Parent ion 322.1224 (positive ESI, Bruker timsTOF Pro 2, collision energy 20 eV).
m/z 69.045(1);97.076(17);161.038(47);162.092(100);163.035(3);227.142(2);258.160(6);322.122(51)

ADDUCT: [M+H]+
FORMULA: C15H19N3O3S
SMILES: CCn1cncc1S(=O)(=O)N1CCCc2cccc(OC)c21
NAME: 1-[(1-ethyl-1H-imidazol-5-yl)sulfonyl]-8-methoxy-1,2,3,4-tetrahydroquinoline
